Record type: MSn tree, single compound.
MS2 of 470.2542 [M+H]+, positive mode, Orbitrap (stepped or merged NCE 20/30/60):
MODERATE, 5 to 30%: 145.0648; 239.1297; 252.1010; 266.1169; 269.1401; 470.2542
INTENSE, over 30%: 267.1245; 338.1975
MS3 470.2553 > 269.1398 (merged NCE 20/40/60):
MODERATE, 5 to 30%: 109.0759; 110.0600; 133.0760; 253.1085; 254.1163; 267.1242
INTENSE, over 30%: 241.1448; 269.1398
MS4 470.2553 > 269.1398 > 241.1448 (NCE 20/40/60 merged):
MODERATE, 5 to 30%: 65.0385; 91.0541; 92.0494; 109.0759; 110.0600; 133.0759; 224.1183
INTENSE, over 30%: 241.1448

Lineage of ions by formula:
C28H32N5O2+ -(C13H15NO)-> C15H17N4O+ -(CO)-> C14H17N4+
Empirical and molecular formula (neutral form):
C28H31N5O2
Chemical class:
Organoheterocyclic compounds / Pyrrolopyrimidines
Enter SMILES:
CC1(C)C(=O)N(C2CCc3c(O)cccc32)c2nc(Nc3cccc(CN4CCCC4)c3)ncc21
